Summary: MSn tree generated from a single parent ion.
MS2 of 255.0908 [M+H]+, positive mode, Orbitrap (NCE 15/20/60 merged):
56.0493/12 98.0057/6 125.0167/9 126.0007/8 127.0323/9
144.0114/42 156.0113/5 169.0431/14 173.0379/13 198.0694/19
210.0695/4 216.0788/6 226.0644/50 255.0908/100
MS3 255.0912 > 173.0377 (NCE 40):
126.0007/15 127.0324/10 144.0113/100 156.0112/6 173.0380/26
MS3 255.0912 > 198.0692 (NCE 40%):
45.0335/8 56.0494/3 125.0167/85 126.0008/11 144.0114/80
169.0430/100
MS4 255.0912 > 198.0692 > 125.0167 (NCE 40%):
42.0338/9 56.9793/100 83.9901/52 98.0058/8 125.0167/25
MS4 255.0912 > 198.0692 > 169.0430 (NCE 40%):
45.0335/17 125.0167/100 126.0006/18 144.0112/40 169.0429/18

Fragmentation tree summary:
C10H15N4O2S+ -(C2H3NO)-> C8H12N3OS+ -(C3H7NO)-> C5H5N2S+
C10H15N4O2S+ -(C2H3NO)-> C8H12N3OS+ -(CH3N)-> C7H9N2OS+
Q: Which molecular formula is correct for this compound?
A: C10H14N4O2S
Q: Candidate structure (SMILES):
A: NCCc1nc(C(=O)N2CCNC(=O)C2)cs1
